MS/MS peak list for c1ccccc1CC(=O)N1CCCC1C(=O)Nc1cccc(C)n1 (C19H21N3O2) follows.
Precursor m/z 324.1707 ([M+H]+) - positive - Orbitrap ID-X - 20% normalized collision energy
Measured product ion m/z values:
1) 70.0649	82
2) 109.0758	8
3) 173.0713	3
4) 188.1070	100
5) 206.1291	3
6) 216.1021	38
7) 237.1146	3
8) 265.1089	6
9) 306.1606	16
10) 324.1701	39
